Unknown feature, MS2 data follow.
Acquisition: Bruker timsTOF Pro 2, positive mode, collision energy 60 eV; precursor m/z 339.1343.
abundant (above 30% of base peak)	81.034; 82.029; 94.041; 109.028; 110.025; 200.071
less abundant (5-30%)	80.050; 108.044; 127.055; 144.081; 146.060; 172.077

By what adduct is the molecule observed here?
[M+H]+
Elemental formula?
C19H18N2O4
Translate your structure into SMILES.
CCOc1ccc(Oc2ccccc2NC(=O)c2cc(C)no2)cc1
